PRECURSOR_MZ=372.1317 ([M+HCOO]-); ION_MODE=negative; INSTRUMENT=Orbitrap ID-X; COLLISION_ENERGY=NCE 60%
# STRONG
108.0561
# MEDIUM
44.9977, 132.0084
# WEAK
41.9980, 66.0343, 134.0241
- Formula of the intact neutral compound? C16H17N5O3
- Substructures: urea, benzene ring
- 2D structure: O=C(Nc1ccc2c(c1)OCO2)N1CC(n2cc(C3CC3)nn2)C1
